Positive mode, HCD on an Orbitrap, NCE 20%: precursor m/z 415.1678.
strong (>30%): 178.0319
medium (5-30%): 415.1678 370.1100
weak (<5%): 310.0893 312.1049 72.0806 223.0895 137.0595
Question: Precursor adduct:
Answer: [M+H]+
Question: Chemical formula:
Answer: C22H26N2O4S
Question: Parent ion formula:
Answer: C22H27N2O4S+
Question: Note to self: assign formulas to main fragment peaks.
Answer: 370.1100 C20H20NO4S+; 310.0893 C18H16NO2S+; 178.0319 C9H8NOS+
Question: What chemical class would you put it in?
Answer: Organoheterocyclic compounds / Benzothiazepines
Question: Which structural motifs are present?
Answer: ester; lactam; methoxy; tertiary amine; thioether; benzene ring
Question: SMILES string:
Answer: COc1ccc(C2Sc3ccccc3N(CCN(C)C)C(=O)C2OC(C)=O)cc1
Question: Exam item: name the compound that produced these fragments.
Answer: diltiazem
